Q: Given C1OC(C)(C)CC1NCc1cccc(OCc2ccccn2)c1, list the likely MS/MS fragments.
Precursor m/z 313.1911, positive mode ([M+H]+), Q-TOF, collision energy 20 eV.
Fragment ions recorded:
strong (>30%): 198.092 [C13H12NO+] 257.129 [C15H17N2O2+]
medium (5-30%): 239.119 [C15H15N2O+] 240.106 313.192 [C19H25N2O2+]
weak (<5%): 146.061 [C9H8NO+] 147.068 [C9H9NO+]
